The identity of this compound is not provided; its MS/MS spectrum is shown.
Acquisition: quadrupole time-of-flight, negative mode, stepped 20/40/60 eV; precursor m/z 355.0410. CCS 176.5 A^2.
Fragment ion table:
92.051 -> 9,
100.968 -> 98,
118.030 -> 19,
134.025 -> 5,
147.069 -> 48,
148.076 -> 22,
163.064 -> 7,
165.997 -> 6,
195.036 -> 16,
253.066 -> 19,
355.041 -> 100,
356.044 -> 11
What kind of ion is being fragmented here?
[M-H]-
From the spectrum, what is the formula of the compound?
C12H15F3N2O3S2
Name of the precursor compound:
N-[4-({2-[(trifluoromethyl)sulfanyl]ethyl}sulfamoyl)phenyl]propanamide
Any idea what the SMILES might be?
CCC(=O)Nc1ccc(S(=O)(=O)NCCSC(F)(F)F)cc1
